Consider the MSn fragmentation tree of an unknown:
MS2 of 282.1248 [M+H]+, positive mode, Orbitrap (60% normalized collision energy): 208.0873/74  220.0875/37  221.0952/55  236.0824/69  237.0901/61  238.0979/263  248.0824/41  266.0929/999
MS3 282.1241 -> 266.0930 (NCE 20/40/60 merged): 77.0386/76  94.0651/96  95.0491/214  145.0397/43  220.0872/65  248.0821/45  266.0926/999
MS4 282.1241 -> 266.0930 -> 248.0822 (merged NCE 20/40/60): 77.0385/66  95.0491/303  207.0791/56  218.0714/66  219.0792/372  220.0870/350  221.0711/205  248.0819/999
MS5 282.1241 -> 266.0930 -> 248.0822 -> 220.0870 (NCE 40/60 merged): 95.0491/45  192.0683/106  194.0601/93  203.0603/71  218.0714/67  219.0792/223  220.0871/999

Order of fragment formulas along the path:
C16H16N3O2+ -(CH4)-> C15H12N3O2+ -(H2O)-> C15H10N3O+ -(CO)-> C14H10N3+
Q: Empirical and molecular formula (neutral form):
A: C16H15N3O2
Q: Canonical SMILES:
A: COc1cc2ncnc(Nc3ccccc3)c2cc1OC
Q: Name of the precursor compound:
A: 6,7-dimethoxy-N-phenylquinazolin-4-amine
